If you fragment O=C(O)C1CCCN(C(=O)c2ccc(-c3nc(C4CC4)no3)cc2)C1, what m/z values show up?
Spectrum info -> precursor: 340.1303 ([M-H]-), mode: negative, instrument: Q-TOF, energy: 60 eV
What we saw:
**intense (above 30% of base peak)** 144.033 [C8H4N2O-]
**moderate (5-30%)** 200.047 [C10H6N3O2-], 185.071 [C11H9N2O-], 184.064 [C11H8N2O-], 183.057 [C11H7N2O-], 170.049 [C10H6N2O-]
CCS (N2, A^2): 201.1
